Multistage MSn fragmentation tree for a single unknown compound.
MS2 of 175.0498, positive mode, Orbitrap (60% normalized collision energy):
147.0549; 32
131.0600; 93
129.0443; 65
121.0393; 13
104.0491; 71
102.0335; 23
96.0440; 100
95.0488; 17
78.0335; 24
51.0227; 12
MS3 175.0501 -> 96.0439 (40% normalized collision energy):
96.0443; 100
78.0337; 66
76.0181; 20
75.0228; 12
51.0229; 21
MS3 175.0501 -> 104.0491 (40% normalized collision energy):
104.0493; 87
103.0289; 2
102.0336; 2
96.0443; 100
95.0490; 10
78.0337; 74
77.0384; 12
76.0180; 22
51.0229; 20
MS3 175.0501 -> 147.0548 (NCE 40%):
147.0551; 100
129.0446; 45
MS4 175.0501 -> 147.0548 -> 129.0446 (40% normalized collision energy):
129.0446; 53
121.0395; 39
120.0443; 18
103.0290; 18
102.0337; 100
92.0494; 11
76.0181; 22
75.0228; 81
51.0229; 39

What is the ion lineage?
C9H7N2O2+ -(CO)-> C8H7N2O+ -(H2O)-> C8H5N2+
Adduct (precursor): [M+H]+
What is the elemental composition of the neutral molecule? C9H6N2O2
Elucidated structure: O=C(O)c1ccc2cnccc2n1
